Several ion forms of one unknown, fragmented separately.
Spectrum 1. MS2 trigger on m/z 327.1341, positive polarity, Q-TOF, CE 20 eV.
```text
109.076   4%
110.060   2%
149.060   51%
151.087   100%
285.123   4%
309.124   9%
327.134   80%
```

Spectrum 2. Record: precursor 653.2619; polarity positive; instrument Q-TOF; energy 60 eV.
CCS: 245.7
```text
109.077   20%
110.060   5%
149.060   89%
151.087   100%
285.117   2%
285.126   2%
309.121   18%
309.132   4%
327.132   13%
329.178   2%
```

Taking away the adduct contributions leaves 326.1268 from 327.1341 as [M+H]+, 326.1273 from 653.2619 as [2M+H]+.
Formula: C18H18N2O4
Fragments: from the [2M+H]+ precursor, 327.132 C18H19N2O4+, 151.087 C8H11N2O+, 149.060 C9H9O2+, 109.077 C6H9N2+
Smiles: N(C(=O)Cc1ccc2c(c1)OCCO2)c1cccc(NC(C)=O)c1
